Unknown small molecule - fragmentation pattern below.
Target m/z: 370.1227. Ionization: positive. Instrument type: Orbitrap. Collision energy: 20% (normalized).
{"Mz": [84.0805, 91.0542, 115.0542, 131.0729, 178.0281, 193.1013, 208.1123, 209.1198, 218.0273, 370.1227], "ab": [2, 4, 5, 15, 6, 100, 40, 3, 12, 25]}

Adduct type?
[M+H]+
What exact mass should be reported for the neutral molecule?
369.1147
Calculated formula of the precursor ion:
C19H20N3O3S+
Identify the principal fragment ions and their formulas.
209.1198 C15H15N+, 208.1123 C15H14N+, 193.1013 C15H13+, 178.0281 C4H8N3O3S+, 131.0729 C9H9N+, 115.0542 C9H7+, 91.0542 C7H7+
Peak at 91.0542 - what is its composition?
C7H7+
Proposed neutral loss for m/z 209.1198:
C4H5N2O3S
Telltale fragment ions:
91.0542 = benzyl/tropylium
Provide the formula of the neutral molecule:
C19H19N3O3S
How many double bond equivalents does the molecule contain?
12
Which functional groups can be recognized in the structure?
aniline nitrogen; sulfonamide; benzene ring
Give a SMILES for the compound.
Cc1onc(N)c1S(=O)(=O)N1Cc2ccccc2C(c2ccccc2)C1
